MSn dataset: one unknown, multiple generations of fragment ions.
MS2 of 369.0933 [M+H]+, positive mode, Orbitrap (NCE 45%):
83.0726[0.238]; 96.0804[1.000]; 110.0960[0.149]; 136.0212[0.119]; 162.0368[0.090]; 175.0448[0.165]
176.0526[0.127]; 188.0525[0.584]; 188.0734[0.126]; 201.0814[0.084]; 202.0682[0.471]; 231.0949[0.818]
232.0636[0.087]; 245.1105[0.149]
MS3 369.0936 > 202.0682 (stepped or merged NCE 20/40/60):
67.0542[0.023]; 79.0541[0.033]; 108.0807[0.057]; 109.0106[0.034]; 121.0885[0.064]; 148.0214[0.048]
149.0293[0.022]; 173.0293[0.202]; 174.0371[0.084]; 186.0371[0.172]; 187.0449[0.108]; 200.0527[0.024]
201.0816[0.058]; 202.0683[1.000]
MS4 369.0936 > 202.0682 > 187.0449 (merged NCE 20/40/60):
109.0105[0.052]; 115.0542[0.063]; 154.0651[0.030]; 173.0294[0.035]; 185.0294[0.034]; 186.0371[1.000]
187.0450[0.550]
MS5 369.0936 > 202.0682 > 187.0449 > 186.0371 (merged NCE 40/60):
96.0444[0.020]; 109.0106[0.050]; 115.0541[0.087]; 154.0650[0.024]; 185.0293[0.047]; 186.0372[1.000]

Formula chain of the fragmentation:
C16H21N2O4S2+ -(C4H9NO4S)-> C12H12NS+ -(CH3)-> C11H9NS+ -(H)-> C11H8NS+
Formula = C16H20N2O4S2
Smiles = O=C(O)CS(=O)(=O)CCN1CCC(c2nc3ccccc3s2)CC1
